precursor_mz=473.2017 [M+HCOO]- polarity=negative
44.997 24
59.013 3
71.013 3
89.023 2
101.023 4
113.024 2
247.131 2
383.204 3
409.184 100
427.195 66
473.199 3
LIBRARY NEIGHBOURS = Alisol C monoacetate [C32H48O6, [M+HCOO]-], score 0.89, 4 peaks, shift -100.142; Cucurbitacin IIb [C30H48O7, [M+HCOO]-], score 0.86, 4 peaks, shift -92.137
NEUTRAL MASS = 428.2046
CANDIDATE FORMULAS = C18H29F5N4S (+0.4 ppm), C20H35F3O2S2 (+1.0 ppm), C24H30FN2O2P (+1.4 ppm), C21H32O9 (-2.7 ppm); 63 CHNOPSFCl formulas within 5 ppm
FORMULA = C21H32O9
PRECURSOR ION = C22H33O11-
FRAGMENTS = 427.195 C21H31O9-; 409.184 C21H29O8-; 44.997 CHO2-
NEUTRAL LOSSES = CH2O2 (formic acid from the adduct) to 427.195
CLASS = Prenol lipids / Terpene lactones
GROUPS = lactone, alcohol, glycoside
SMILES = C=C1C(=O)OC2CC(C)=C(C(C)CCCOC3OC(CO)C(O)C(O)C3O)C(O)C12
INSTRUMENT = Orbitrap ID-X
COLLISION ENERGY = 20% (normalized)
